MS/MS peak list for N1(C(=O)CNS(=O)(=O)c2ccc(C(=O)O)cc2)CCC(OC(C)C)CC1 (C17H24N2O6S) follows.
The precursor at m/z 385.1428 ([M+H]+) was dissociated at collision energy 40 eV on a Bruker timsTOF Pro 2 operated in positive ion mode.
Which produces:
+++ (above 30% of base peak): [84.0819; 121.0291; 184.9911; 214.0176]
++ (5-30%): [110.0608; 149.0350]
+ (below 5%): [102.0921; 128.0716; 198.0225; 271.0389; 325.0860]
